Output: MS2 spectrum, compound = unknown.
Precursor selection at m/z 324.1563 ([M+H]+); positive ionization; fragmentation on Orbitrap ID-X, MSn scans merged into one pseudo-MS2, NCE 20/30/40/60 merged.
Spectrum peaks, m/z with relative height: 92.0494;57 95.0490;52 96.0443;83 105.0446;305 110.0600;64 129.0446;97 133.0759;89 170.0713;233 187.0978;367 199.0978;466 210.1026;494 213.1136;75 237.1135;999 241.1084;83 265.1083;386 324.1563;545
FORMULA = C16H17N7O
SMILES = Cc1cc(N2CC(O)(c3cnnn3C)C2)nc(-c2ccccn2)n1
